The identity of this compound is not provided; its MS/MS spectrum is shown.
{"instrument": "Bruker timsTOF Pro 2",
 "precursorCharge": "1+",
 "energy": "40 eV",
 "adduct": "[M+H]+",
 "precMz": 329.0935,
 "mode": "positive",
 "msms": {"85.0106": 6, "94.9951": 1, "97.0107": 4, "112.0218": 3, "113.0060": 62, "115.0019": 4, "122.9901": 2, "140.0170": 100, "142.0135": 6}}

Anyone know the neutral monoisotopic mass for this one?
328.0857
Precursor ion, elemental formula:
C15H16F3N2OS+
Assign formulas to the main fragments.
140.0170 C6H6NOS+, 113.0060 C5H5OS+, 112.0218 C5H6NS+, 97.0107 C5H5S+, 85.0106 C4H5S+
Q: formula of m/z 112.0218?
C5H6NS+
Precursor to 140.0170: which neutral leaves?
C9H10F3N
Which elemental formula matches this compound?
C15H15F3N2OS
RDB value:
8
Which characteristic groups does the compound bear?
amide, tertiary amine, benzene ring, thiophene, trifluoromethyl
Proposed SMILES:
c1sc(CN(C)Cc2ccc(C(F)(F)F)cc2)cc1C(N)=O
Compound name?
5-{[methyl({[4-(trifluoromethyl)phenyl]methyl})amino]methyl}thiophene-3-carboxamide
